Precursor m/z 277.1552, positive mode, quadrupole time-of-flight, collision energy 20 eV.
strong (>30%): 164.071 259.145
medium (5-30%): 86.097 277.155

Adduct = [M+H]+
Neutral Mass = 276.1474
Candidate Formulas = C15H20N2O3 (+1.9 ppm), C13H22F2N2S (+2.7 ppm), C10H21ClN6O (+5.0 ppm); 13 CHNOPSFCl formulas within 10 ppm
Formula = C15H20N2O3
Fragments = 259.145 C15H19N2O2+; 164.071 C9H10NO2+; 86.097 C5H12N+
Neutral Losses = H2O (water) to 259.145
Smiles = O=C(CCNC(C)=O)NC1(c2cccc(OC)c2)CC1
